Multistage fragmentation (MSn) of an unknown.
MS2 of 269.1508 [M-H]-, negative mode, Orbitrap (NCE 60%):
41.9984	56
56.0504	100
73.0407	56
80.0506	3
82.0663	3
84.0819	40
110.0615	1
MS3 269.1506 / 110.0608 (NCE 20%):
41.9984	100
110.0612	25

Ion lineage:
C13H21N2O4-, minus C7H13NO3 gives C6H8NO-
Proposed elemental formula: C13H22N2O4
Report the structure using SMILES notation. CN(C(=O)N1CCCC(C(=O)O)C1)C1CCOCC1
